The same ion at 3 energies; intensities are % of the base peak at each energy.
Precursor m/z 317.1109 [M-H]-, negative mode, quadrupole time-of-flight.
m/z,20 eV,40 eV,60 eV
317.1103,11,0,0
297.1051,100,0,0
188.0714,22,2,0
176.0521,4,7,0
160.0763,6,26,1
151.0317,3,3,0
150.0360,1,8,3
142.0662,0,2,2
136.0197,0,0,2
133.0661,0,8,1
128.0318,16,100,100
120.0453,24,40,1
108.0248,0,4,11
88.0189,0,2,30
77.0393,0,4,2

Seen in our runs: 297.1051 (C17H14FN2O2-) tops the low-energy scan, 128.0318 (C6H4F2N-) tops the high-energy scan.
Peak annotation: 297.1051 C17H14FN2O2-, 188.0714 C11H10NO2-, 160.0763 C10H10NO-, 128.0318 C6H4F2N-, 120.0453 C7H6NO-, 108.0248 C6H3FN-, 88.0189 C6H2N-
Best-fit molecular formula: C17H16F2N2O2
Which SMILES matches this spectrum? O=C(CCCNC(=O)c1ccccc1)Nc1c(F)cccc1F
Name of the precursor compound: N-(2,6-difluorophenyl)-4-(phenylformamido)butanamide
